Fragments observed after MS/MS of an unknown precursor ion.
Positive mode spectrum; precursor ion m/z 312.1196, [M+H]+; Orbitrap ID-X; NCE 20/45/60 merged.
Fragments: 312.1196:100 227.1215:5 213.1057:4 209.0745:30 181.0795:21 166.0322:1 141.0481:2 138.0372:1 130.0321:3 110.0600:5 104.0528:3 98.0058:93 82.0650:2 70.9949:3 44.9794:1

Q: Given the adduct [M+H]+, what is the neutral mass? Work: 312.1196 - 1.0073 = 311.1123 Da.
Got 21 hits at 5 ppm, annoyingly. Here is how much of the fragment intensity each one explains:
C13H23ClFNO2S +0.4 ppm, 99%
C14H21N3OS2 -0.9 ppm, 100%
C12H23FNO3PS +0.9 ppm, 66%
C11H19F2N3O3S +2.6 ppm, 82%
C11H22FN3O2S2 -4.6 ppm, 69%
Top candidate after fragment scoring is C14H21N3OS2 at -0.9 ppm with RDBE 6.
The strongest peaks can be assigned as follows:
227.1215 C11H19N2OS+, loss of C3H3NS
213.1057 C10H17N2OS+, loss of C4H5NS
209.0745 C10H13N2OS+, loss of C4H9NS
181.0795 C9H13N2S+, loss of C5H9NOS
110.0600 C6H8NO+, loss of C8H14N2S2
98.0058 C4H4NS+, loss of C10H18N2OS
70.9949 C3H3S+, loss of C11H19N3OS
Structure: O=C(C1CCCN(Cc2cncs2)C1)N1CCSCC1 (C14H21N3OS2).
